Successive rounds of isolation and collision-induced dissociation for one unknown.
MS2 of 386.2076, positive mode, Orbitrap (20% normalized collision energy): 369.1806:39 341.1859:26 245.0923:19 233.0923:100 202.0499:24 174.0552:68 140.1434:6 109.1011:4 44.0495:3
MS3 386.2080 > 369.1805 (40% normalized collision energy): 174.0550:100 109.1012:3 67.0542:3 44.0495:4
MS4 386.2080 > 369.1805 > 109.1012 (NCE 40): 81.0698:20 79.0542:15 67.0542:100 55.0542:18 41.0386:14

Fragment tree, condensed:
C21H28N3O4+ -(H3N)-> C21H25N2O4+ -(C13H12N2O4)-> C8H13+
Question: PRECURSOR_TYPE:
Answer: [M+H]+
Question: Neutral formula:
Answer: C21H27N3O4
Question: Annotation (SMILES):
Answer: Cc1ccc2c(c1)C(=O)N(CC(=O)N(CCC1CCCCC1)CC(N)=O)C2=O
